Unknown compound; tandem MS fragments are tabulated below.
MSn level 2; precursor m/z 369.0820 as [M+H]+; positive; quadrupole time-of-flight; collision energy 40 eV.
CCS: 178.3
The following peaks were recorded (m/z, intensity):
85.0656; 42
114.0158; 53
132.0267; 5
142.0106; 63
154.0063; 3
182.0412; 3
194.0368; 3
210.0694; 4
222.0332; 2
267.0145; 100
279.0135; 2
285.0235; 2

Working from [M+H]+: M = 369.0820 - 1.0073 = 368.0747 Da.
Note: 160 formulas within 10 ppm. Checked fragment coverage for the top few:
C11H13N8O5P +0.2 ppm, 100%
C9H15F2N8O2PS +0.8 ppm, 100%
C18H13FN4O2S +1.1 ppm, 100%
C17H15ClF2N2O3 +2.2 ppm, 100%
Same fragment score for C17H15ClF2N2O3 and C11H13N8O5P; reported formula C17H15ClF2N2O3 (error +2.2 ppm, RDBE 10).
Interpretation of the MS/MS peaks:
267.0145 C12H6ClF2N2O+, loss of C5H10O2
142.0106 C6H2F2NO+, loss of C11H14ClNO2
114.0158 C5H2F2N+, loss of C12H14ClNO3
85.0656 C5H9O+, loss of C12H7ClF2N2O2
Pretty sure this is O=C(Nc1cc(Cl)ccc1OCC1CCCO1)c1ncc(F)cc1F - formula checks out as C17H15ClF2N2O3.
